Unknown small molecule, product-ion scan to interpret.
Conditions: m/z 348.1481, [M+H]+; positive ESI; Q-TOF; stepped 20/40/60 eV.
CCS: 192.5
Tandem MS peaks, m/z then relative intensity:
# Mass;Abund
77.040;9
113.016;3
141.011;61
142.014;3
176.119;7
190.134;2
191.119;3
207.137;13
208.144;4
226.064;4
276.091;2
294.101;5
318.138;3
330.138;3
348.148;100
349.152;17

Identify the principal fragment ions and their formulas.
294.101 C14H17ClN3O2+; 226.064 C11H13ClNO2+; 191.119 C11H15N2O+; 176.119 C10H14N3+; 141.011 C7H6ClO+; 77.040 C6H5+
Neutral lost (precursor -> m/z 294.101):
C4H6
Is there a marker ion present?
77.040 = phenyl
Anyone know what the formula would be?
C18H22ClN3O2
Unsaturation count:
9
Annotated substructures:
phenol; secondary amine; benzene ring; pyrazole; aryl chloride
Compound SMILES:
Oc1cc(Cl)cc(CNC2CCOC2c2cnn(CC3CC3)c2)c1
